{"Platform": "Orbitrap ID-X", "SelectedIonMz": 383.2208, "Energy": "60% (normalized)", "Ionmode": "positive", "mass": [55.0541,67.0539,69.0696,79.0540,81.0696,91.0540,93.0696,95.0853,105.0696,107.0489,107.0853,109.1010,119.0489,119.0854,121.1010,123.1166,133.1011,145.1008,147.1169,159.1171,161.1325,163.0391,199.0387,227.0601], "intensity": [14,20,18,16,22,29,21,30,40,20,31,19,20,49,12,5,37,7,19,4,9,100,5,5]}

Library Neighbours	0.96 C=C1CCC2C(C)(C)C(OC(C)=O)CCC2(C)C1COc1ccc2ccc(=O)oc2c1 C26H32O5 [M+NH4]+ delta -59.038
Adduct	[M+H]+
Candidate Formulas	C24H30O4 (-2.3 ppm), C12H28ClFN10O (+4.0 ppm), C17H30N6O2S (-4.1 ppm); 28 CHNOPSFCl formulas within 5 ppm
Formula	C24H30O4
Class	Phenylpropanoids and polyketides > Coumarins and derivatives
Np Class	Shikimates and Phenylpropanoids > Coumarins
Name	(3'alpha,5'alpha,9'xi,10'beta)-O-(3-Hydroxy-7-drimen-11-yl)umbelliferone
Smiles	CC1=CCC2C(C)(C)C(O)CCC2(C)C1COc1ccc2ccc(=O)oc2c1
